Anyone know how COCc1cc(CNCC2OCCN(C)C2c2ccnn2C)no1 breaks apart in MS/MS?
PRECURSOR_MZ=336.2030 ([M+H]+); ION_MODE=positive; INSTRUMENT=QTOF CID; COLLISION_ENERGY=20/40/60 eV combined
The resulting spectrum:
[86.0606,6] <C4H8NO+> | [95.0610,5] <C5H7N2+> | [96.0687,6] <C5H8N2+> | [125.0714,100] <C6H9N2O+> | [155.0819,13] <C7H11N2O2+> | [182.1293,64] <C9H16N3O+> | [194.1290,6] <C10H16N3O+> | [336.2030,9] <C16H26N5O3+>
CCS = 176.7
